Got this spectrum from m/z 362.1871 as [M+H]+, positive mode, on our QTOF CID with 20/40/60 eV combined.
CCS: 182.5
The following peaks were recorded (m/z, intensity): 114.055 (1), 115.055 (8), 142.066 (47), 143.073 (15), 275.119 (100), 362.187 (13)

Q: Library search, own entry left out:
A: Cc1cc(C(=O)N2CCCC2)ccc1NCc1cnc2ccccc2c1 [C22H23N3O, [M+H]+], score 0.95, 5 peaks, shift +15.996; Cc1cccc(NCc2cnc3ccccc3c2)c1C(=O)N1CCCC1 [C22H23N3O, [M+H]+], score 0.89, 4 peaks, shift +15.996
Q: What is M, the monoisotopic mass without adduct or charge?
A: 361.1790
Q: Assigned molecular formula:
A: C22H23N3O2
Q: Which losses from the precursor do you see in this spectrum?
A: C4H9NO (morpholine) to 275.119
Q: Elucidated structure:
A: Cc1cc(C(=O)N2CCOCC2)ccc1NCc1cnc2ccccc2c1
